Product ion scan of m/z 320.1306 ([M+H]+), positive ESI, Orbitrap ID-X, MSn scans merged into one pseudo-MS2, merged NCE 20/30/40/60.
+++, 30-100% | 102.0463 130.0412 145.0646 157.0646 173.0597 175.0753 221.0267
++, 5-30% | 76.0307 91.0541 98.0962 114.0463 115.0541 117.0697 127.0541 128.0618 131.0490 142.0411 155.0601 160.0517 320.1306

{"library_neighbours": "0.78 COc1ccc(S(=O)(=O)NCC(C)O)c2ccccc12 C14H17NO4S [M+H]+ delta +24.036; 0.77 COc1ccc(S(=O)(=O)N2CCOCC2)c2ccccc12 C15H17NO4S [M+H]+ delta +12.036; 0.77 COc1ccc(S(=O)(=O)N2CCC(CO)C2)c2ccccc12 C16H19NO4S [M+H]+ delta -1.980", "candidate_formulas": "C12H22ClN5OS (-0.1 ppm), C12H21F4NO2S (+1.3 ppm), C10H24ClFN3O3P (+1.7 ppm), C17H21NO3S (-2.8 ppm), C10H21N7OS2 (-4.9 ppm); 22 CHNOPSFCl formulas within 5 ppm", "formula": "C17H21NO3S", "smiles": "COc1ccc(S(=O)(=O)N2CCCC(C)C2)c2ccccc12"}
